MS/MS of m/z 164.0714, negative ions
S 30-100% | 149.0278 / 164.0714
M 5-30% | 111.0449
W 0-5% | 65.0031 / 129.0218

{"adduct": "[M-H]-", "candidate_formulas": "C9H11NO2 (-1.8 ppm), C4H12ClN5 (+3.4 ppm)", "formula": "C9H11NO2", "name": "6-cyanospiro[3.3]heptane-2-carboxylic acid", "smiles": "N#CC1CC2(C1)CC(C(=O)O)C2", "instrument": "Orbitrap ID-X, MSn scans merged into one pseudo-MS2", "collision_energy": "stepped or merged NCE 20/30/40/60"}
